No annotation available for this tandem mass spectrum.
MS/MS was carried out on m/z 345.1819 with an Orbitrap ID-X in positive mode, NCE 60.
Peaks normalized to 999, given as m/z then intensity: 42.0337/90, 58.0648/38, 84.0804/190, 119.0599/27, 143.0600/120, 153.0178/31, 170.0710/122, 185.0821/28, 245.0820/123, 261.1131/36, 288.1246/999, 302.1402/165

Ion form [M+H]+; neutral M computed as 345.1819 - 1.0073 = 344.1746.
Formula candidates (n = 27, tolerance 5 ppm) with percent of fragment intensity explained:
C16H25FN2O5 -0.4 ppm, 88%
C20H20N6 -0.9 ppm, 98%
C9H25FN8O3S -2.4 ppm, 91%
C17H21FN6O -4.3 ppm, 90%
C20H20N6 (-0.9 ppm, RDBE 14) gives the best fit to the product ions.
Can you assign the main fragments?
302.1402 C18H16N5+, loss of C2H5N
288.1246 C17H14N5+, loss of C3H7N
245.0820 C15H9N4+, loss of C5H12N2
84.0804 C5H10N+, loss of C15H11N5
58.0648 C3H8N+, loss of C17H13N5
42.0337 C2H4N+, loss of C18H17N5
So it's CN1CCN(c2nc3ccccc3c3nc(-c4ccccc4)nn23)CC1, which fits C20H20N6.
